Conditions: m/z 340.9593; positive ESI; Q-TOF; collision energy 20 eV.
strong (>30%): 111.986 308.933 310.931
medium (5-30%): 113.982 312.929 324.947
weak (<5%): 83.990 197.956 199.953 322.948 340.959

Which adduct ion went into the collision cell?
[M+H]+
Provide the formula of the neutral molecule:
C12H9BrN2O3S
Count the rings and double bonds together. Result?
9
Tentative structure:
COC(=O)c1cc(NC(=O)c2cscn2)ccc1Br
